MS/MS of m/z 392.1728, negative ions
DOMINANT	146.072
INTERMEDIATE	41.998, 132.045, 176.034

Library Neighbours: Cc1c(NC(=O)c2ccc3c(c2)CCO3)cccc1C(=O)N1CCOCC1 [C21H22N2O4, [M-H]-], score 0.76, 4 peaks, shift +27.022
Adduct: [M-H]-
Candidate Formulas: C21H23N5O3 (0.0 ppm), C10H28FN7O6S (-1.3 ppm), C20H27NO7 (+3.4 ppm); 40 CHNOPSFCl formulas within 5 ppm
Formula: C21H23N5O3
Precursor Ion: C21H22N5O3-
Smiles: Cn1nc(C)c2cc(C(=O)Nc3cccc(C(=O)N4CCOCC4)c3C)cnc21
Instrument: Orbitrap ID-X
Collision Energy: 60% (normalized)
